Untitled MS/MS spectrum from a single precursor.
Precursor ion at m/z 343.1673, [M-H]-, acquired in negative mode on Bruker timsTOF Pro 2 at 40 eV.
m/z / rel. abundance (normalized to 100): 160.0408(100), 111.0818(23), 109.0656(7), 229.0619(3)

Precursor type [M-H]-; M(neutral) = 343.1673 + 1.0073 = 344.1746 Da.
53 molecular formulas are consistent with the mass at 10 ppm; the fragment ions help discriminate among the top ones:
C12H24N8O2S +0.8 ppm, 100%
C10H26FN6O4P +2.5 ppm, 100%
C19H24N2O4 +2.8 ppm, 100%
C17H21FN6O -4.4 ppm, 98%
Coverage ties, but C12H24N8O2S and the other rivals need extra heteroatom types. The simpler C19H24N2O4 is right (+2.8 ppm; RDBE 9).
Breaking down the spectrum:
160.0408 C9H6NO2-, loss of C10H17NO2
111.0818 C7H11O-, loss of C12H12N2O3
109.0656 C7H9O-, loss of C12H14N2O3
Solution: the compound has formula C19H24N2O4 and SMILES CC1CCCCC1OCCNC(=O)c1ccc2c(c1)C(=O)N(C)C2=O.
